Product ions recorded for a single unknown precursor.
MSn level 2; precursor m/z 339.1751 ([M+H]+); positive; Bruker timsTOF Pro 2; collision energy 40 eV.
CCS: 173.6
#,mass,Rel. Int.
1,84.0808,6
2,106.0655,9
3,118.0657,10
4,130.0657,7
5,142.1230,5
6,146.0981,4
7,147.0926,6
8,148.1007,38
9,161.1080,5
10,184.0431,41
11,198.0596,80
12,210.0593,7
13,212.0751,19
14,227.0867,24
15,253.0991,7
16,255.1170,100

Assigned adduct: [M+H]+. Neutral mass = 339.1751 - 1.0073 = 338.1678 Da.
Mass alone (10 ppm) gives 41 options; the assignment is C17H26N2O3S, error +4.2 ppm, RDBE 6.
Breaking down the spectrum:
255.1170 C12H19N2O2S+, loss of C5H8O
227.0867 C10H15N2O2S+, loss of C7H12O
198.0596 C9H12NO2S+, loss of C8H15NO
184.0431 C8H10NO2S+, loss of C9H17NO
148.1007 C9H12N2+, loss of C8H15O3S
Output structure CC(C)(C)C(=O)N1CCCN(c2ccccc2S(C)(=O)=O)CC1, formula C17H26N2O3S.
